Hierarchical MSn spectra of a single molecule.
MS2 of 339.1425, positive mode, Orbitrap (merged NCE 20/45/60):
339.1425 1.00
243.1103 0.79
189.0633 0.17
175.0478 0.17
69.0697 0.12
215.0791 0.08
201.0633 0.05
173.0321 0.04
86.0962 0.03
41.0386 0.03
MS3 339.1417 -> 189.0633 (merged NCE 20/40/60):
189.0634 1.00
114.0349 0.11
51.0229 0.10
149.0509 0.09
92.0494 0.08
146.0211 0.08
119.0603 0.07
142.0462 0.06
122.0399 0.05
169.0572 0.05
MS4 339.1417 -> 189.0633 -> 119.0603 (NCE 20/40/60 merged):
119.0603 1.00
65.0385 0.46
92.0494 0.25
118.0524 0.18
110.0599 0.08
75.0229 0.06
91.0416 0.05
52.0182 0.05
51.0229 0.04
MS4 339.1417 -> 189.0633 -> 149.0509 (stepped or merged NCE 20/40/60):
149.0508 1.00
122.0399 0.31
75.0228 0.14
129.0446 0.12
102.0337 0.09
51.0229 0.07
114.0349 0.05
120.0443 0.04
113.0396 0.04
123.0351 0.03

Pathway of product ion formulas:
C16H18F3N4O+ -(C8H10N2O)-> C8H8F3N2+ -(CHF3)-> C7H7N2+
C16H18F3N4O+ -(C8H10N2O)-> C8H8F3N2+ -(F2H2)-> C8H6FN2+
1. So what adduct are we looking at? [M+H]+
2. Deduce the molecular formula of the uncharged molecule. C16H17F3N4O
3. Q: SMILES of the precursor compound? FC(F)(F)c1cc(N2CCC(COc3cnccn3)CC2)ccn1
